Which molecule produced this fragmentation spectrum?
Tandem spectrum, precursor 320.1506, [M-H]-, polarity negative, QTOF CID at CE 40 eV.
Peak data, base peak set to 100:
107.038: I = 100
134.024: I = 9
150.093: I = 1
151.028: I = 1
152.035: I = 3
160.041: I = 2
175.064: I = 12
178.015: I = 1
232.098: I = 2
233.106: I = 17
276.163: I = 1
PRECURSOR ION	C17H22NO5-
FRAGMENTS	233.106 C13H15NO3-, 175.064 C10H9NO2-, 134.024 C7H4NO2-, 107.038 C6H5NO-
FORMULA	C17H23NO5
SMILES	CC(C)Oc1ccc(C(=O)O)cc1NC(=O)CC1CCCCO1
